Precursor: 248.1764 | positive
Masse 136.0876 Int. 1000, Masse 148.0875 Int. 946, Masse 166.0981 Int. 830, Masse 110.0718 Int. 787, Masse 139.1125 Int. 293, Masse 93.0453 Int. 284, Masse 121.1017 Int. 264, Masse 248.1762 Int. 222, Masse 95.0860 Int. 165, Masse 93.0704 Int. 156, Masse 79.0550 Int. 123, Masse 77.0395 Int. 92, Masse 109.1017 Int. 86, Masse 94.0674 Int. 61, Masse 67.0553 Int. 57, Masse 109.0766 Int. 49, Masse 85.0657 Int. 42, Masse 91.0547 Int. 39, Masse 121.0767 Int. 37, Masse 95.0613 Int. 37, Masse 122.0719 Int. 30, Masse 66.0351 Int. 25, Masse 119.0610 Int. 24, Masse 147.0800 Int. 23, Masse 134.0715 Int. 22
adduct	[M+H]+
neutral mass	247.1685
formula	C14H21N3O
groups	pyrimidine
smiles	Cc1ccnc(NC2CCOC3(CCCC3)C2)n1
instrument	Bruker timsTOF Pro 2
collision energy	20/40/60 eV combined
ccs	156.6
